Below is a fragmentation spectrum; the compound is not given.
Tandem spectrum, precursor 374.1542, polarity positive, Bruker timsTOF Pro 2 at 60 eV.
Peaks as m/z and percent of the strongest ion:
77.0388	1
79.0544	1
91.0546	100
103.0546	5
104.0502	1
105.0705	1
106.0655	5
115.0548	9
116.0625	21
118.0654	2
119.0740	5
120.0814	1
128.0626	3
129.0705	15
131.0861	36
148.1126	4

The [M+H]+ assignment implies a neutral mass of 374.1542 - 1.0073 = 373.1469 Da.
Elemental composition C19H23N3O3S (+2.4 ppm, RDBE 10), picked from 84 formulas within 10 ppm.
Main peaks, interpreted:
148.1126 C10H14N+, loss of C9H10N2O3S
131.0861 C10H11+, loss of C9H13N3O3S
129.0705 C10H9+, loss of C9H15N3O3S
119.0740 C8H9N+, loss of C11H15N2O3S
116.0625 C9H8+, loss of C10H16N3O3S
115.0548 C9H7+, loss of C10H17N3O3S
106.0655 C7H8N+, loss of C12H16N2O3S
103.0546 C8H7+, loss of C11H17N3O3S
91.0546 C7H7+, loss of C12H17N3O3S; benzyl/tropylium
Structure: NS(=O)(=O)c1ccc(CCNC(=O)NC(c2ccccc2)C2CC2)cc1 (C19H23N3O3S).
